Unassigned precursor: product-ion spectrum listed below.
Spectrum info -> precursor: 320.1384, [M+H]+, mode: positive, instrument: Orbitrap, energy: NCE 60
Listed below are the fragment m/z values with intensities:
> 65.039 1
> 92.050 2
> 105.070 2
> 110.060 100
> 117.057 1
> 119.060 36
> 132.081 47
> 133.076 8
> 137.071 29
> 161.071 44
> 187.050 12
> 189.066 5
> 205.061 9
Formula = C19H17N3O2
Smiles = Cc1ccc2ncc(C(=O)N3CCc4ccccc4C3)c(=O)n2c1
